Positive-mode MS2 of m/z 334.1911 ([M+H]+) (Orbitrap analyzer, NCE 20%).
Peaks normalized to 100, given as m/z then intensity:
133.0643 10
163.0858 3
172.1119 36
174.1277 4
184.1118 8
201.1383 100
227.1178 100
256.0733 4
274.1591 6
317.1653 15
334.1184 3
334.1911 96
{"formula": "C21H23N3O", "smiles": "O=C(NCc1ccccc1)N1CCc2cn(CC)c3cccc(c23)C1"}
